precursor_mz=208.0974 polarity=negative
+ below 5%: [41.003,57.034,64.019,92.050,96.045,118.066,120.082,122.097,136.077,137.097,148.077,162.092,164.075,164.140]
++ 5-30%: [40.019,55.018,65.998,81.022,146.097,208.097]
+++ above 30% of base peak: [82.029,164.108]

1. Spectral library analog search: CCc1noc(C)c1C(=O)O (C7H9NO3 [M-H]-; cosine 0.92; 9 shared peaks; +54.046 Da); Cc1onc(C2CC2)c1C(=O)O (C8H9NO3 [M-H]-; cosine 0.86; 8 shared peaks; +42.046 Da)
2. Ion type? [M-H]-
3. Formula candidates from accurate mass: C9H17F2NS (-1.4 ppm), C6H16ClN5O (+1.6 ppm), C5H16N5O2P (+2.5 ppm), C11H15NO3 (-2.5 ppm)
4. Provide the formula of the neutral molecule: C11H15NO3
5. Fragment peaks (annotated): 164.108 C10H14NO-; 146.097 C10H12N-; 118.066 C8H8N-; 82.029 C4H4NO-; 81.022 C4H3NO-; 65.998 C3NO-
6. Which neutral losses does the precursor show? CO2 (carbon dioxide) to 164.108
7. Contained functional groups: carboxylic acid
8. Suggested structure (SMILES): Cc1onc(C2CCCCC2)c1C(=O)O
9. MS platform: Orbitrap ID-X, MSn scans merged into one pseudo-MS2
10. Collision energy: NCE 20/30/40/60 merged
